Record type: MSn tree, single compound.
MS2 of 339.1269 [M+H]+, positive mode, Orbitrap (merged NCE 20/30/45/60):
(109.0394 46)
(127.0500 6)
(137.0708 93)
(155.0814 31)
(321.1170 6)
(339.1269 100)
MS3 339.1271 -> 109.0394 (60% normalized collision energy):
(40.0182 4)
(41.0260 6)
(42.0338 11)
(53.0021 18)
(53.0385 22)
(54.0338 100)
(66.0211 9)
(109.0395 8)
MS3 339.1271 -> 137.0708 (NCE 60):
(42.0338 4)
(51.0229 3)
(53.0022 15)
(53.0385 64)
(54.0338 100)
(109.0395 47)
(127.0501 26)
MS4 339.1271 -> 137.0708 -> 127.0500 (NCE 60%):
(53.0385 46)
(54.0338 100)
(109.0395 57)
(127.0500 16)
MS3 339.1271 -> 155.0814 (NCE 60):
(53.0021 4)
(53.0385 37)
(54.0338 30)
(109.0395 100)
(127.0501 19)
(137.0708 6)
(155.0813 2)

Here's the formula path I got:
C18H19N4OS+ -(C13H14N2S)-> C5H5N2O+
C18H19N4OS+ -(C11H10N2S)-> C7H9N2O+
- Elemental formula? C18H18N4OS
- Structure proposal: CCn1nc(C(=O)Nc2nc3c(s2)CCc2ccccc2-3)cc1C
